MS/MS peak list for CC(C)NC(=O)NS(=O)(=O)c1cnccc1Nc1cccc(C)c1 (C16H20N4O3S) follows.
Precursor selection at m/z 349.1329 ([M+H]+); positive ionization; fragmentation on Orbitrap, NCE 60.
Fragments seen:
tall | 168.0685, 183.0919 [C12H11N2+]
medium | 125.0169, 182.0842, 191.0641 [C10H11N2S+], 198.0790, 199.0868, 201.0484 [C11H9N2S+], 219.0591 [C11H11N2OS+], 230.0513 [C12H10N2OS+], 247.0541 [C12H11N2O2S+], 264.0806 [C12H14N3O2S+]
